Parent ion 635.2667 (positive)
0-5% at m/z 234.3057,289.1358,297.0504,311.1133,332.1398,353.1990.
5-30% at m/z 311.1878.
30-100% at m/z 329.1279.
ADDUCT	[2M+Na]+
FORMULA	C16H19FN2O3
INSTRUMENT	Bruker timsTOF Pro 2
COLLISION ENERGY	60 eV
CCS	249.0
